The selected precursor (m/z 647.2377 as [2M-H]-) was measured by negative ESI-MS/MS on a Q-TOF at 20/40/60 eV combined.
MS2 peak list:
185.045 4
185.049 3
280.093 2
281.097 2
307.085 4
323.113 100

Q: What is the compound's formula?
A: C17H16N4O3
Q: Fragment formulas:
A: 323.113 C17H15N4O3-, 307.085 C16H11N4O3-
Q: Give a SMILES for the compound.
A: COc1cc(OC)cc(C(=O)Nc2cccc(-c3nnc[nH]3)c2)c1
